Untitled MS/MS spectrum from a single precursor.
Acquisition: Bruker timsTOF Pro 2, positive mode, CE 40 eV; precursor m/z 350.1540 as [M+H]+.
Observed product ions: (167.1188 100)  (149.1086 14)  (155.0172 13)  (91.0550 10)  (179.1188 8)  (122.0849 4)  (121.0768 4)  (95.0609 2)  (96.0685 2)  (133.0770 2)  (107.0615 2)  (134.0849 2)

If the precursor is [M+H]+, then M = 350.1540 - 1.0073 = 349.1467 Da.
Elemental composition C17H23N3O3S (+2.0 ppm, RDBE 8), picked from 61 formulas within 10 ppm.
Consistent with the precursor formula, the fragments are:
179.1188 C10H15N2O+, loss of C7H9NO2S
167.1188 C9H15N2O+, loss of C8H9NO2S
155.0172 C7H7O2S+, loss of C10H17N3O
149.1086 C9H13N2+, loss of C8H11NO3S
122.0849 C7H10N2+, loss of C10H14NO3S
121.0768 C7H9N2+, loss of C10H15NO3S
91.0550 C7H7+, loss of C10H17N3O3S
The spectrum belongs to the C17H23N3O3S compound Cc1ccc(S(=O)(=O)NCC2CCCOC2c2nccn2C)cc1.
